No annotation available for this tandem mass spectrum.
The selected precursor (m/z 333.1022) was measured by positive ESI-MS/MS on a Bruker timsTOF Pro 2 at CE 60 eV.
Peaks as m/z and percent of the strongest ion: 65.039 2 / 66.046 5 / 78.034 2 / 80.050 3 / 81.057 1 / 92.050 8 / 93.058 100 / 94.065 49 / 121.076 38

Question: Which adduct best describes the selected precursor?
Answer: [M+H]+
Question: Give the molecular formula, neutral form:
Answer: C15H16N4O3S
Question: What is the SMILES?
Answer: CCc1noc2ncc(S(=O)(=O)N(C)c3cccc(C)n3)cc12
